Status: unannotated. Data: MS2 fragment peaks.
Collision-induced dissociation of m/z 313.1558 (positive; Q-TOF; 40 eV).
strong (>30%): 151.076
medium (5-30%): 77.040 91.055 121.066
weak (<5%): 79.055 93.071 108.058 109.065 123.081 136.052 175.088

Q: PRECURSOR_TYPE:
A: [M+H]+
Q: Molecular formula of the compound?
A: C18H20N2O3
Q: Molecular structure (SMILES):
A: COc1cc(CNc2ccc3c(c2)C(=O)NCC3)cc(OC)c1
Q: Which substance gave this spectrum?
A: 7-{[(3,5-dimethoxyphenyl)methyl]amino}-1,2,3,4-tetrahydroisoquinolin-1-one
